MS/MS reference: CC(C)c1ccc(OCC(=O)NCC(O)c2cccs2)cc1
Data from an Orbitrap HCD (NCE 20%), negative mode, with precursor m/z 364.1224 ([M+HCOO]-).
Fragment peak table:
[44.9977=100 75.0081=40 234.1126=11[C13H16NO3-] 318.1164=8[C17H20NO3S-]]
